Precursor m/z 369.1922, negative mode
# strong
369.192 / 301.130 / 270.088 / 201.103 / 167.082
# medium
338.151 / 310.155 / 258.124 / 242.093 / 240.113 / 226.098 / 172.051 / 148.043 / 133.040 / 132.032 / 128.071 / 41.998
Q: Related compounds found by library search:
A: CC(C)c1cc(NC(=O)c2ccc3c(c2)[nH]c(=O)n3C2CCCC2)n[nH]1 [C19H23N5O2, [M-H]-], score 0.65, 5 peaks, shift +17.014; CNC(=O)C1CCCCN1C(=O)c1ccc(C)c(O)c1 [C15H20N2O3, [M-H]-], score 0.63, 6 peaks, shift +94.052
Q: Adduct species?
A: [M-H]-
Q: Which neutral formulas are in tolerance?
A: C20H34O2S2 (-1.5 ppm), C20H26N4O3 (-2.7 ppm), C14H31ClN4O5 (+3.2 ppm), C18H25F3N4O (+3.9 ppm); 30 CHNOPSFCl formulas within 5 ppm
Q: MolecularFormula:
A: C20H26N4O3
Q: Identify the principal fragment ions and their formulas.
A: 338.151 C19H20N3O3-, 301.130 C15H17N4O3-, 270.088 C14H12N3O3-, 201.103 C12H13N2O-, 167.082 C8H11N2O2-
Q: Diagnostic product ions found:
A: 41.998 = cyanate
Q: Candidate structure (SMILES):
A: CNC(=O)C1CCCCN1C(=O)c1ccc2c(c1)[nH]c(=O)n2C1CCCC1
Q: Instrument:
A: Orbitrap ID-X
Q: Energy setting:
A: 45% (normalized)
